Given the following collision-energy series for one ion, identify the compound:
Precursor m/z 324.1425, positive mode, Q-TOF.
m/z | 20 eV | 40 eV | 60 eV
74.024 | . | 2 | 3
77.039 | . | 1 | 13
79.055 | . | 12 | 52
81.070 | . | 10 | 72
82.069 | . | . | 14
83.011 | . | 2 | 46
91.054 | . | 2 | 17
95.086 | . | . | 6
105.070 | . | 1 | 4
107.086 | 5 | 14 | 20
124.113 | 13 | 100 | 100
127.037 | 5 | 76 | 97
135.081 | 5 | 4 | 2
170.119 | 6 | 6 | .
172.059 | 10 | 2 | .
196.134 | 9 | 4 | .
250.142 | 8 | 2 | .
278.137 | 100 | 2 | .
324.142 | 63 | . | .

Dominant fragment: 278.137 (C13H19F3NO2+) at low energy, 124.113 (C8H14N+) at high energy.
Question: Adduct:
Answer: [M+H]+
Question: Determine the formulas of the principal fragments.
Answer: 278.137 C13H19F3NO2+; 127.037 C4H6F3O+; 124.113 C8H14N+; 107.086 C8H11+; 91.054 C7H7+; 83.011 C2H2F3+; 81.070 C6H9+; 79.055 C6H7+
Question: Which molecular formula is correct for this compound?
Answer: C14H20F3NO4
Question: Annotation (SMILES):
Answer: CC(OCC(F)(F)F)C(=O)N1C(C(=O)O)CC2CCCCC21
